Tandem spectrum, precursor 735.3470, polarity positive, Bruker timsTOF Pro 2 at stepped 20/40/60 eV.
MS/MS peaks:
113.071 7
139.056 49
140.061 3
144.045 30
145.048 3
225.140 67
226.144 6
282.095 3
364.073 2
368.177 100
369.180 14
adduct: [2M+H]+
formula: C21H22FN3O2
fragments: 144.045 C9H6NO+; 113.071 C5H9N2O+
smiles: COc1ccc(CN2CCN(C(=O)c3c[nH]c4ccccc34)CC2)cc1F
